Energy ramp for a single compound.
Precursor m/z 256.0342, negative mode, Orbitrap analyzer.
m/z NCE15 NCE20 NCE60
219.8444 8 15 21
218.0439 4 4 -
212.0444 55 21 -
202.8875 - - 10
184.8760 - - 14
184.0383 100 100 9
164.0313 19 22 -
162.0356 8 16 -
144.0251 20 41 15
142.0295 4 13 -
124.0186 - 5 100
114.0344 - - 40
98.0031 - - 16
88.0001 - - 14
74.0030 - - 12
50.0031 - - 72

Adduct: [M-H]-
Formula: C10H6F3N3O2
Smiles: O=C(O)c1nnn(-c2ccccc2)c1C(F)(F)F
Name: 1-phenyl-5-(trifluoromethyl)-1H-1,2,3-triazole-4-carboxylic acid
